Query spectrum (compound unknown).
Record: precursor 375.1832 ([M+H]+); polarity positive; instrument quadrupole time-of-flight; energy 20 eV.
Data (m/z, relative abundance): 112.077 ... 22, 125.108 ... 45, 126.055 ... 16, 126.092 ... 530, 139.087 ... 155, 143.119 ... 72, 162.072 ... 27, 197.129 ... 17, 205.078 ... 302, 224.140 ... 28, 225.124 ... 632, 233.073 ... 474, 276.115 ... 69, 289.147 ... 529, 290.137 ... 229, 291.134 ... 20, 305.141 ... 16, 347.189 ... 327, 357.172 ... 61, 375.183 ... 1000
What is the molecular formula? C19H23FN4O3
Predicted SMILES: Cc1cc(-c2noc(CCC(=O)N3CCN(C)C(=O)C3(C)C)n2)ccc1F
